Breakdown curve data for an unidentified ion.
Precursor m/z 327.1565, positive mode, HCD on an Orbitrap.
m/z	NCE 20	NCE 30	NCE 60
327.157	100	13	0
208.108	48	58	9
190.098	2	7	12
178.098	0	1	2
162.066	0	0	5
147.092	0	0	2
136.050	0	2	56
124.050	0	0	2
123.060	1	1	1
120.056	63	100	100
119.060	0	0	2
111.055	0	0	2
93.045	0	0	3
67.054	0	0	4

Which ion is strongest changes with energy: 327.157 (C16H19N6O2+) at the low end, 120.056 (C6H6N3+) at the high end.
ADDUCT	[M+H]+
FRAGMENTS	208.108 C10H14N3O2+, 190.098 C10H12N3O+, 136.050 C6H6N3O+, 120.056 C6H6N3+
FORMULA	C16H18N6O2
SMILES	Cn1nc(C2CCCOC2)cc1NC(=O)c1nccn2ccnc12
